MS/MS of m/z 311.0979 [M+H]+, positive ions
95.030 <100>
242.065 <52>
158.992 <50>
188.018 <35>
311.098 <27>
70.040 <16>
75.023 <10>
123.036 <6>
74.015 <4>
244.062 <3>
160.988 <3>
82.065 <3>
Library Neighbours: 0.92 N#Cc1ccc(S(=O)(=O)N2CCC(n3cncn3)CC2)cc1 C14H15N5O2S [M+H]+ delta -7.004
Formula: C13H15FN4O2S
Fragments: 242.065 C11H13FNO2S+, 188.018 C7H7FNO2S+, 158.992 C6H4FO2S+, 95.030 C6H4F+, 75.023 C6H3+, 70.040 C2H4N3+
Smiles: O=S(=O)(c1ccc(F)cc1)N1CCC(n2cncn2)CC1
Instrument: Bruker timsTOF Pro 2
Collision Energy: stepped 20/40/60 eV
Ccs: 165.3
